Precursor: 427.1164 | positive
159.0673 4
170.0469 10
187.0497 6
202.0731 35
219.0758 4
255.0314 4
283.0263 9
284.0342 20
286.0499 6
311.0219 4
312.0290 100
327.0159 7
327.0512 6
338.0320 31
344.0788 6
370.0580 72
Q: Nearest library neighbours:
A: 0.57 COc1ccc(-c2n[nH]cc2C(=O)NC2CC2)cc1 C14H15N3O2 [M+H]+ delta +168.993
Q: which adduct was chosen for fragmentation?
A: [M+H]+
Q: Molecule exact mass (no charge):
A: 426.1095
Q: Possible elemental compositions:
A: C21H19ClN4O4 (-0.8 ppm), C11H25ClF2N6O3S2 (+1.2 ppm), C10H24ClFN6O7S (-2.0 ppm); 132 CHNOPSFCl formulas within 5 ppm
Q: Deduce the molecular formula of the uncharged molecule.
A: C21H19ClN4O4
Q: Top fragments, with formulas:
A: 370.0580 C18H13ClN3O4+, 344.0788 C17H15ClN3O3+, 338.0320 C17H9ClN3O3+, 283.0263 C15H8ClN2O2+, 187.0497 C10H7N2O2+
Q: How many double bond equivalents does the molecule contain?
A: 14
Q: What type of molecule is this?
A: Quinoline carboxamides
Q: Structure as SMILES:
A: COc1cc2nccc(Oc3ccc(NC(=O)NC4CC4)c(Cl)c3)c2cc1C(N)=O
Q: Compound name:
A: Lenvatinib
Q: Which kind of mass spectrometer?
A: Orbitrap ID-X
Q: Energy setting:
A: NCE 60
